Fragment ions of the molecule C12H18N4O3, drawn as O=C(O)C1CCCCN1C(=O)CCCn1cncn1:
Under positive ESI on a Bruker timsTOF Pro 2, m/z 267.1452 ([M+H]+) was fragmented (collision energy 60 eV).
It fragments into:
82.066 2
84.082 100
97.089 3
98.061 2
128.071 26
138.093 2
152.107 4
198.113 9
